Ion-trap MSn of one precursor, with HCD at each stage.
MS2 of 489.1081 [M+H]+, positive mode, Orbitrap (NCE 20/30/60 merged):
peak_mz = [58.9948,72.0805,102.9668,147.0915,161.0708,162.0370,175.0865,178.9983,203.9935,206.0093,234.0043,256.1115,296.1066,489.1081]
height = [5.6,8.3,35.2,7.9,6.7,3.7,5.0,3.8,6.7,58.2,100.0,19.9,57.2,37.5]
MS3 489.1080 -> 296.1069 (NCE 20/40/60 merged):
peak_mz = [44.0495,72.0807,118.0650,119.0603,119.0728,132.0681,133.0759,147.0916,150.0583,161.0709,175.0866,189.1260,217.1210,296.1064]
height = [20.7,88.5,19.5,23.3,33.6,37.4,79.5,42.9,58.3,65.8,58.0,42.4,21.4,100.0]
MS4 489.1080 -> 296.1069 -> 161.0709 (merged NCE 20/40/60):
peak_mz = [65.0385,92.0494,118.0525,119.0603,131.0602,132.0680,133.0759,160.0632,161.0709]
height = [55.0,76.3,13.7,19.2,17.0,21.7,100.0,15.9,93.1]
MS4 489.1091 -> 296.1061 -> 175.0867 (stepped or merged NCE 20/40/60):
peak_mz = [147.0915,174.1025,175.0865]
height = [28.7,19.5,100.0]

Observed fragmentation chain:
C22H25N4O3S3+ -(C9H7NS2)-> C13H18N3O3S+ -(C3H7NO2S)-> C10H11N2O+
FORMULA	C22H24N4O3S3
SMILES	CS(=O)(=O)N1CCN(c2ccccc2NC(=O)CSc2nc(-c3ccccc3)cs2)CC1
